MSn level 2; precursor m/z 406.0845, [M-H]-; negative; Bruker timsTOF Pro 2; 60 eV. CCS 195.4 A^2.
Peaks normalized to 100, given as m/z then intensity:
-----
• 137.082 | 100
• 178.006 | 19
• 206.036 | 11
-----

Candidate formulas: C18H19Cl2N5O2 (+0.5 ppm), C21H17N3O4S (-5.4 ppm), C17H18FN5O2S2 (+7.8 ppm); 199 CHNOPSFCl formulas within 10 ppm. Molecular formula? C18H19Cl2N5O2. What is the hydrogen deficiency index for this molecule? 11. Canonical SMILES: c1(Cl)cc(Cl)cc(C(=O)N2CCCC2C(=O)Nc2nnc3n2CCCC3)c1. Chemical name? 1-(3,5-dichlorobenzoyl)-N-{5H,6H,7H,8H-[1,2,4]triazolo[4,3-a]pyridin-3-yl}pyrrolidine-2-carboxamide.
